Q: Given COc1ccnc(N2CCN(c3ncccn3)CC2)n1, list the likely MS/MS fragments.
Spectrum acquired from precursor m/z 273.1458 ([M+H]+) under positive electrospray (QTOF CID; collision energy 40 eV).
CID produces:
Tall [>30%]: m/z 122.072; 152.082
Medium [5-30%]: m/z 80.050; 83.061; 95.061; 109.040; 124.087; 148.088
Collision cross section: 163.7
